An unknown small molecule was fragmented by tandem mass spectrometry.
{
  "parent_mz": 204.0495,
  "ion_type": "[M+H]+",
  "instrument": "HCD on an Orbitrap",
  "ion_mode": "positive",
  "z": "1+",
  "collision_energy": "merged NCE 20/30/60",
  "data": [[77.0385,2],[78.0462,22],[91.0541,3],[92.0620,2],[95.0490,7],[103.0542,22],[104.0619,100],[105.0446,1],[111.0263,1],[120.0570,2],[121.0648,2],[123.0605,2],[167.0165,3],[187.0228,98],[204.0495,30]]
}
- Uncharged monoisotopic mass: 203.0416
- Which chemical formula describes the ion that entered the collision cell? C8H11FNO2S+
- Fragment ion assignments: 187.0228 C8H8FO2S+; 167.0165 C8H7O2S+; 104.0619 C8H8+; 103.0542 C8H7+; 78.0462 C6H6+
- Annotate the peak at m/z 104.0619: C8H8+
- In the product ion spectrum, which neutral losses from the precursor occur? H3N (ammonia) to 187.0228
- Informative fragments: 91.0541 = benzyl/tropylium, 77.0385 = phenyl
- Formula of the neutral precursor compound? C8H10FNO2S
- How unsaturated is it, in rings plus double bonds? 4
- Class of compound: Benzene and substituted derivatives / Phenethylamines
- Please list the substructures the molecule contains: primary amine; benzene ring
- Structure, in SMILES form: NCCc1ccc(S(=O)(=O)F)cc1
